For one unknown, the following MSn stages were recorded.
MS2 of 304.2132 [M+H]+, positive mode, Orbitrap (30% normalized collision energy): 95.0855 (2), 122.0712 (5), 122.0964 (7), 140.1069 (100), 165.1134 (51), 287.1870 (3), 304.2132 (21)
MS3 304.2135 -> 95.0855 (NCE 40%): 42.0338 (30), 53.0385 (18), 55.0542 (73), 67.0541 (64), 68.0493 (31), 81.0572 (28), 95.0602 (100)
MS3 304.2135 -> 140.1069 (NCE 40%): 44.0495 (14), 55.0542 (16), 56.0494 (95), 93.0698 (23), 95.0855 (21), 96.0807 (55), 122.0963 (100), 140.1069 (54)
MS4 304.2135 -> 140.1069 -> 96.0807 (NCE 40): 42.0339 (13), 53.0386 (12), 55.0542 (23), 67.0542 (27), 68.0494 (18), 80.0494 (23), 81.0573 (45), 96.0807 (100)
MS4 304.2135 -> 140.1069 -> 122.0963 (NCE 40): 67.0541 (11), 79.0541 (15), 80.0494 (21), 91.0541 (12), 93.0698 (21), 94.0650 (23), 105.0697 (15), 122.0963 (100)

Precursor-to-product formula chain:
C16H26N5O+ -(C9H15N5O)-> C7H11+
C16H26N5O+ -(C8H12N4)-> C8H14NO+ -(C2H4O)-> C6H10N+
C16H26N5O+ -(C8H12N4)-> C8H14NO+ -(H2O)-> C8H12N+
1. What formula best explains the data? C16H25N5O
2. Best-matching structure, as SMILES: O=C(CCC1CCNCC1)N1CCN(c2cnccn2)CC1
